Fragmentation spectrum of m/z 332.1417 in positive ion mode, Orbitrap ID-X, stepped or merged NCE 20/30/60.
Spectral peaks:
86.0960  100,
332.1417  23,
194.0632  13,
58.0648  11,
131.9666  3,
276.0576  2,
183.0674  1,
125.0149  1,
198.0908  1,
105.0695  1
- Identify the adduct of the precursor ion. [M+H]+
- Monoisotopic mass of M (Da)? 331.1354
- Which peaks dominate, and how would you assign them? 86.0960 C5H12N+, 58.0648 C3H8N+
- Which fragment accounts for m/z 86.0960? C5H12N+
- Which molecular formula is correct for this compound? C17H21N3O2S
- Molecular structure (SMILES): CCN(CC)CC(=O)N1N=C(c2cccs2)CC1c1ccco1
